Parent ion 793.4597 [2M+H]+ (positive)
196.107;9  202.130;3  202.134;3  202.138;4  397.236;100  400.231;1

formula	C21H28N6O2
fragments	397.236 C21H29N6O2+; 202.134 C12H16N3+; 196.107 C9H14N3O2+
groups	methoxy; urea; pyridine; piperidine; pyrazole
smiles	N(C(=O)N1CCC(c2c[nH]c3ncccc23)CC1)c1c(C)nn(CCOC)c1C
instrument	Bruker timsTOF Pro 2
collision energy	40 eV
ccs	283.2
